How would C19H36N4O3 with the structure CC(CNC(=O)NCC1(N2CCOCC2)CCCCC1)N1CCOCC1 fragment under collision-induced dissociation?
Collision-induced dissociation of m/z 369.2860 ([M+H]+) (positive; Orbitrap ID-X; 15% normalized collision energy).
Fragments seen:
# mz;INTENSITY;assignment
369.2855;100;C19H37N4O3+
282.2178;4;C15H28N3O2+
225.1599;74;C12H21N2O2+
199.1804;5;C11H23N2O+
171.1128;6;C8H15N2O2+
145.1334;21;C7H17N2O+
